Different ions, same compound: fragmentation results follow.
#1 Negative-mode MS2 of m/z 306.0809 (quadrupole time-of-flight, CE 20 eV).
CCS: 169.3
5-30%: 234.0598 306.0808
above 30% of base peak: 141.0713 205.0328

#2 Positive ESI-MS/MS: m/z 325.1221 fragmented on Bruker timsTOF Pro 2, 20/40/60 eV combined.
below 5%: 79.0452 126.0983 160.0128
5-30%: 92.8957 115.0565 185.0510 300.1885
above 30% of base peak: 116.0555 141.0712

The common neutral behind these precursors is 307.0882 from 306.0809 as [M-H]-, 307.0883 from 325.1221 as [M+NH4]+.
{"formula": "C15H17NO4S", "fragments": "from the [M-H]- precursor, 234.0598 C12H12NO2S-; 205.0328 C11H9O2S-; 141.0713 C11H9-", "smiles": "Cc1ccc2ccccc2c1S(=O)(=O)N(C)C(C)C(=O)O"}
